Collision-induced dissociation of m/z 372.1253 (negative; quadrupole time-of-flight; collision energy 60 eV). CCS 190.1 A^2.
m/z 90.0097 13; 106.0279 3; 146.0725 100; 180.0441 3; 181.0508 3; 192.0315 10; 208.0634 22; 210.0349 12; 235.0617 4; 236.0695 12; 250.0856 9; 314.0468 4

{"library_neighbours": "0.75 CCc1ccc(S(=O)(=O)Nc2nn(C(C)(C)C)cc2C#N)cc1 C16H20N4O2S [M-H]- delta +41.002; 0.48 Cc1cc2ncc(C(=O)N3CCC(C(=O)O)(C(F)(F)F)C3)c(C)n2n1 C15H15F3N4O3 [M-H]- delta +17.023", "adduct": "[M-H]-", "candidate_formulas": "C16H19N7O2S (+1.3 ppm), C14H24N5O3PS (-3.1 ppm), C20H23NO4S (-5.9 ppm), C21H18F3NO2 (+9.7 ppm); 95 CHNOPSFCl formulas within 10 ppm", "formula": "C16H19N7O2S", "smiles": "Cc1nn(C)c2ncc(S(=O)(=O)Nc3nn(C(C)(C)C)cc3C#N)cc12"}
